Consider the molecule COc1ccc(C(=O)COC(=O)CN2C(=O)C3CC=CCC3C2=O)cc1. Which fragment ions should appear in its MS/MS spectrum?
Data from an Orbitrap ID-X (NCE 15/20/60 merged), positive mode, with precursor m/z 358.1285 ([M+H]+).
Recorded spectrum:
mz <- c(79.0540, 192.0655, 182.0812, 164.0706, 58.0286, 358.1282, 93.0697, 107.0490)
h <- c(1.000, 0.955, 0.699, 0.536, 0.202, 0.094, 0.065, 0.049)
